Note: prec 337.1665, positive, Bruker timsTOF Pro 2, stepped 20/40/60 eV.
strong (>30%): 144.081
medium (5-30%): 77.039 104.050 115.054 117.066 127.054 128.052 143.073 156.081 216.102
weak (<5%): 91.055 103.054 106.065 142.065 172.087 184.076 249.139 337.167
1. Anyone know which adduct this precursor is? [M+H]+
2. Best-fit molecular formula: C19H20N4O2
3. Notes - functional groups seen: ester, methoxy, aniline nitrogen, benzene ring
4. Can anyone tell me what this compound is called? methyl 2-(3-{[1-(1-phenyl-1H-1,2,3-triazol-4-yl)ethyl]amino}phenyl)acetate
5. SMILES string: COC(=O)Cc1cccc(NC(C)c2cn(-c3ccccc3)nn2)c1
